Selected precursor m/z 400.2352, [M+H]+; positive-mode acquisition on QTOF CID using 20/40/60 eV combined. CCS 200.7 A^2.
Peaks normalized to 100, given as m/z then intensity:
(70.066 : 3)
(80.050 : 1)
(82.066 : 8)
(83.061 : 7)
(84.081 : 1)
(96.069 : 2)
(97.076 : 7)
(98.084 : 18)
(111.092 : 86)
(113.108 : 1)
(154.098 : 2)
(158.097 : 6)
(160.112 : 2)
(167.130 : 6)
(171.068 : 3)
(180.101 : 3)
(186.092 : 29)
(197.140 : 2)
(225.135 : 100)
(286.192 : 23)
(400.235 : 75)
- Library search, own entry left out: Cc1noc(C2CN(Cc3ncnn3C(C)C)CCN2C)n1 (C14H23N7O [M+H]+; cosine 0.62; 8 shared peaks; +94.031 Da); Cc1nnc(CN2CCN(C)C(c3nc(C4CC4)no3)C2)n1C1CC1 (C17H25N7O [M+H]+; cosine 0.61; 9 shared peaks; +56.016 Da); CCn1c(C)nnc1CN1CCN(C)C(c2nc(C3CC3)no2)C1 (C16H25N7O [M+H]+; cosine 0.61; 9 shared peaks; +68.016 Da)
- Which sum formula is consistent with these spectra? C21H29N5O3
- Structure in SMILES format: COCc1noc(CN2CCN(CC(=O)N3c4ccccc4CCC3C)CC2)n1
